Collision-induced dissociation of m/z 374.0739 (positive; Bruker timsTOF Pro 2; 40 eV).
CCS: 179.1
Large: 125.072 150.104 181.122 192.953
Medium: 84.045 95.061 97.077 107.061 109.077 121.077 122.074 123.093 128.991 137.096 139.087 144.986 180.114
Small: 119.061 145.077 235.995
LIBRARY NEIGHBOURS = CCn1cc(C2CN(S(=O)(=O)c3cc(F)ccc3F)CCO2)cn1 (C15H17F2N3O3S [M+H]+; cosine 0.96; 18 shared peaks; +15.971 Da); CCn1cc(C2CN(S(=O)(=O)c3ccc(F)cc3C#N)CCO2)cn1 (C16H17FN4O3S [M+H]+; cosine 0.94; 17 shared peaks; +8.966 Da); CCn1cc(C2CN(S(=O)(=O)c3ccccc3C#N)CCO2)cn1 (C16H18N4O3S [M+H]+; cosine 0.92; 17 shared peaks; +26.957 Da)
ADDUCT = [M+H]+
FORMULA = C15H17ClFN3O3S
SMILES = CCn1cc(C2CN(S(=O)(=O)c3c(F)cccc3Cl)CCO2)cn1
